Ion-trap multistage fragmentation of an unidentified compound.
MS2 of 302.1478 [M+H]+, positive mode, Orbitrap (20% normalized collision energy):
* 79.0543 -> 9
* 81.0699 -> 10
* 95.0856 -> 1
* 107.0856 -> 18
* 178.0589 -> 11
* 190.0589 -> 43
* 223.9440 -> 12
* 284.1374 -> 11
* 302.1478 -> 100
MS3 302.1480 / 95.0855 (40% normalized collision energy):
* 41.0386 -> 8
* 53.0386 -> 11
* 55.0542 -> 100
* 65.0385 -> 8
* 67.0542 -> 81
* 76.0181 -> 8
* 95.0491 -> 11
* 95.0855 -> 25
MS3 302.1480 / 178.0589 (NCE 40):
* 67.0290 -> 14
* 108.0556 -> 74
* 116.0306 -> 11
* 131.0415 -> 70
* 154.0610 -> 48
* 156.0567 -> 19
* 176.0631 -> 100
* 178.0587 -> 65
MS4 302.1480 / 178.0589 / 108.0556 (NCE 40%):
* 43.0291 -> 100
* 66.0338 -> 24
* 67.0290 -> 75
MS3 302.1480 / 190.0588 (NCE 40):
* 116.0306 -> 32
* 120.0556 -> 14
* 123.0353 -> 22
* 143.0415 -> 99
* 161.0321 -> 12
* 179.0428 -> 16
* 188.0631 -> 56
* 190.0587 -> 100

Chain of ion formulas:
C14H19F3N3O+, minus C7H8F3N3O gives C7H11+
C14H19F3N3O+, minus C8H12O gives C6H7F3N3+, minus CHF3 gives C5H6N3+
C14H19F3N3O+, minus C7H12O gives C7H7F3N3+
{"formula": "C14H18F3N3O", "smiles": "Cc1cc(C(F)(F)F)nc(N2CCCC23CCOCC3)n1"}
